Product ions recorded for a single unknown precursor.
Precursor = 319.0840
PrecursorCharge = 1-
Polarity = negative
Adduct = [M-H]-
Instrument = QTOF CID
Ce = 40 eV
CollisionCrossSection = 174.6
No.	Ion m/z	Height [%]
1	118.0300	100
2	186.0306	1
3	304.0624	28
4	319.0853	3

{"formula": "C17H12N4O3", "smiles": "COc1ccc(-c2nnc3c4ccccc4[nH]c(=O)n3c2=O)cc1", "name": "3-(4-methoxyphenyl)-4H,6H,7H-[1,2,4]triazino[4,3-c]quinazoline-4,6-dione"}
